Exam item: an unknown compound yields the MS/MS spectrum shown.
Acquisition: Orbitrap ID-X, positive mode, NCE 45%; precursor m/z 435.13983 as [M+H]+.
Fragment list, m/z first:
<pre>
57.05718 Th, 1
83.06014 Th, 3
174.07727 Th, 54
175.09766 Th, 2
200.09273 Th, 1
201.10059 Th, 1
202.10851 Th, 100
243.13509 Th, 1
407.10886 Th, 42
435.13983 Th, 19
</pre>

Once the [M+H]+ adduct is accounted for, M = 435.13983 - 1.0073 = 434.1326 Da.
At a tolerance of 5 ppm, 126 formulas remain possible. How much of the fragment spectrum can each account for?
C16H18F4N6O4 0.0 ppm, 100%
C15H19N10O4P -0.7 ppm, 100%
C16H19ClN10O3 -1.1 ppm, 100%
C13H22N8O7S -1.5 ppm, 100%
C19H20F2N6O2S -2.5 ppm, 100%
While C19H20F2N6O2S and C16H18F4N6O4 explain an equal share of the peaks, the assignment goes to C19H20F2N6O2S (-2.5 ppm, RDBE 12).
MS2 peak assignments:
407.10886 C17H17F2N6O2S+, loss of ethylene (C2H4)
202.10851 C10H12N5+, loss of C9H9F2NO2S
174.07727 C8H8N5+, loss of C11H13F2NO2S
83.06014 C4H7N2+, loss of C15H14F2N4O2S
Product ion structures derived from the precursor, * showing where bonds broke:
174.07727 *c1nnc2ccc(N3CC(*)C3)nn12
83.06014 *N1CC(N(*)C)C1
Structure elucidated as n12nc(N3CC(N(C)S(=O)(=O)c4cc(F)cc(F)c4)C3)ccc1nnc2C1CCC1; its formula is C19H20F2N6O2S.
